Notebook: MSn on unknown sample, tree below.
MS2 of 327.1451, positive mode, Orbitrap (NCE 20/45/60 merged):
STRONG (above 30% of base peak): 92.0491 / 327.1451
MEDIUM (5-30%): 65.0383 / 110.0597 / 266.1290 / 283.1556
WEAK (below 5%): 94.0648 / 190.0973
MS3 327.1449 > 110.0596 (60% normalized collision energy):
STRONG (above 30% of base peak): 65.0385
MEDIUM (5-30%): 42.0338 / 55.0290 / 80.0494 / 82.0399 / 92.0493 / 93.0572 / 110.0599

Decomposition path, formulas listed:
C17H19N4O3+ -(C11H11N3O2)-> C6H8NO+
Which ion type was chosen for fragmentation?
[M+H]+
Which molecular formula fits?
C17H18N4O3
Enter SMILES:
O(Cc1cccnc1)C(=O)NCc1ccnc(N2CCCC2=O)c1
